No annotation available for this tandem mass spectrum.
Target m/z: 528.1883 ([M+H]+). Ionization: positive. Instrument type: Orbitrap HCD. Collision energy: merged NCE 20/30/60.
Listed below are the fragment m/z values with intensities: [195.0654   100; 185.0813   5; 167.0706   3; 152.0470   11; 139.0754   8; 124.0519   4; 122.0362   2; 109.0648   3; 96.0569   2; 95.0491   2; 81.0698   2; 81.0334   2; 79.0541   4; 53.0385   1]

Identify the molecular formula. C27H29NO10
Name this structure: Pirozadil
Give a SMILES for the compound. COc1cc(C(=O)OCc2cccc(COC(=O)c3cc(OC)c(OC)c(OC)c3)n2)cc(OC)c1OC
